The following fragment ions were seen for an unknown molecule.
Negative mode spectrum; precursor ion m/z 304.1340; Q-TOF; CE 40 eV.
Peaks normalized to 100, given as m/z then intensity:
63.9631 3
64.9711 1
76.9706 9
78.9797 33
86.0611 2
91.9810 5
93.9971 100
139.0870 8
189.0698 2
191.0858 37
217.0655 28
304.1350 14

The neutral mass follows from [M-H]- as 304.1340 + 1.0073 = 305.1413 Da.
Tolerance 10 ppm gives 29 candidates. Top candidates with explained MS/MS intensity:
C10H17F2N7O2 +0.3 ppm, 78%
C12H23N3O4S +1.1 ppm, 85%
C11H21FN5O2P -1.4 ppm, 80%
m/z 76.9706: CHO2S- (C12H23N3O4S); unassigned (C11H21FN5O2P).
Assigned: C12H23N3O4S; ppm error +1.1; rings + double bonds 3.
Subformula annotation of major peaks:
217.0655 C8H13N2O3S-, loss of morpholine (C4H9NO)
191.0858 C7H15N2O2S-, loss of C5H7NO2
139.0870 C7H11N2O-, loss of C5H11NO3S
93.9971 CH4NO2S-, loss of C11H18N2O2
76.9706 CHO2S-, loss of C11H21N3O2
Proposed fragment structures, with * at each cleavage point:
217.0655 *C(=O)N1CCCCC1CNS(C)(=O)=O
191.0858 *N1CCCCC1CNS(C)(=O)=O
139.0870 *NCC1CCCCN1C(*)=O
93.9971 *NS(C)(=O)=O
Conclusion: N-{[1-(morpholine-4-carbonyl)piperidin-2-yl]methyl}methanesulfonamide, C12H23N3O4S, CS(=O)(=O)NCC1CCCCN1C(=O)N1CCOCC1.
